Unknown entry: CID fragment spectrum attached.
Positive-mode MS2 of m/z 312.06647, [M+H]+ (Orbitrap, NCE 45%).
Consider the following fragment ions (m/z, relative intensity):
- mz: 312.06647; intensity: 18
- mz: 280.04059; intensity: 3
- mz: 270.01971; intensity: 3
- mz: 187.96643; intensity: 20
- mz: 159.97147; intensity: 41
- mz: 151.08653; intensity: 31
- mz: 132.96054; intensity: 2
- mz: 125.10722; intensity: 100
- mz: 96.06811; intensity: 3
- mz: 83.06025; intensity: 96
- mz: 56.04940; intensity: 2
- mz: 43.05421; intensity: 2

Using [M+H]+, the arithmetic 312.06647 - 1.0073 gives 311.0592 Da for M.
The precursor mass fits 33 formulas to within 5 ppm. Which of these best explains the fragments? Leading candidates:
C14H15Cl2N3O -0.1 ppm, 100%
C13H15ClN3O2P +0.5 ppm, 100%
C8H12F2N5O4P -1.0 ppm, 99%
C9H14FN3O6S +1.5 ppm, 100%
Tie-break: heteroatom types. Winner C14H15Cl2N3O (-0.1 ppm, RDBE 8); runner-up C13H15ClN3O2P needs more element kinds.
Interpreting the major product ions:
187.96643 C7H4Cl2NO+, loss of C7H12N2
159.97147 C6H4Cl2N+, loss of C8H12N2O
151.08653 C8H11N2O+, loss of C6H5Cl2N
125.10722 C7H13N2+, loss of C7H3Cl2NO
83.06025 C4H7N2+, loss of C10H9Cl2NO
Annotated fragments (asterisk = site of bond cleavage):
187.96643 *C(=O)Nc1cccc(Cl)c1Cl
159.97147 *Nc1cccc(Cl)c1Cl
151.08653 *C(=O)c1cc(CCC)nn1C
125.10722 *c1cc(CCC)nn1C
The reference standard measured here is N-(2,3-dichlorophenyl)-2-methyl-5-propylpyrazole-3-carboxamide, C14H15Cl2N3O, CCCc1cc(C(=O)Nc2cccc(Cl)c2Cl)n(C)n1.
